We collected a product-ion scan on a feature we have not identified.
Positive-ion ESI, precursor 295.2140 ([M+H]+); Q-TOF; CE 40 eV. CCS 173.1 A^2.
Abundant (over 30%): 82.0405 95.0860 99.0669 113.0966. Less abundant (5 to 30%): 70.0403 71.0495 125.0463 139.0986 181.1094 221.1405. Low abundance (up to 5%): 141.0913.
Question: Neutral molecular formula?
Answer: C15H26N4O2
Question: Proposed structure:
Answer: CCC1OCCCC1C(=O)NCc1ncnn1C(C)(C)C
